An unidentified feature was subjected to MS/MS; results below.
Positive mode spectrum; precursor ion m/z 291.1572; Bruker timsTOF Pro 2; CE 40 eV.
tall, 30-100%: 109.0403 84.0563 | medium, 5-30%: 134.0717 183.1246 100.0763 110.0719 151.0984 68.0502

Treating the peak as [M+H]+ leaves a neutral of 291.1572 - 1.0073 = 290.1499 Da.
Note: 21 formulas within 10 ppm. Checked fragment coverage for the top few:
C10H19FN6O3 -1.2 ppm, 89%
C13H18N6O2 +2.8 ppm, 100%
C8H19ClN10 +5.7 ppm, 89%
Of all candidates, C13H18N6O2 explains the product ions best (+2.8 ppm, RDBE 8).
Main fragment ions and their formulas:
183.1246 C8H15N4O+, loss of C5H4N2O
134.0717 C7H8N3+, loss of C6H11N3O2
109.0403 C5H5N2O+, loss of C8H14N4O
100.0763 C5H10NO+, loss of C8H9N5O
84.0563 C3H6N3+, loss of C10H13N3O2
The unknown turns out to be 5-[(2S,4R)-4-methoxy-1-(5-methyl-1H-pyrazole-4-carbonyl)pyrrolidin-2-yl]-3-methyl-1H-1,2,4-triazole; its formula is C13H18N6O2 and its SMILES is COC1CC(c2nc(C)n[nH]2)N(C(=O)c2cn[nH]c2C)C1.
